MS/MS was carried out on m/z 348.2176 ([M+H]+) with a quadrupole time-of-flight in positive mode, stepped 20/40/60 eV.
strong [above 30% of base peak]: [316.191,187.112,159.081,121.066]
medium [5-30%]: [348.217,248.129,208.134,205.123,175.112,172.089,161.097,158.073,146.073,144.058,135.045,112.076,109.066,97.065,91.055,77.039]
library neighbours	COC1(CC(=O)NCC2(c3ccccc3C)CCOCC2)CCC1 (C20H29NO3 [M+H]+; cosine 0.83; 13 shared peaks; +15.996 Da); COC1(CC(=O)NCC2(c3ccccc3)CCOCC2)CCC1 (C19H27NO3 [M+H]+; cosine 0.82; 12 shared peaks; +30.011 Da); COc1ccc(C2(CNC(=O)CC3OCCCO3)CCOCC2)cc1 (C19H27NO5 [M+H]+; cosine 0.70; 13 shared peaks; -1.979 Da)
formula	C20H29NO4
groups	amide; methoxy; benzene ring
name	2-(1-methoxycyclobutyl)-N-{[4-(4-methoxyphenyl)oxan-4-yl]methyl}acetamide
smiles	COc1ccc(C2(CNC(=O)CC3(OC)CCC3)CCOCC2)cc1
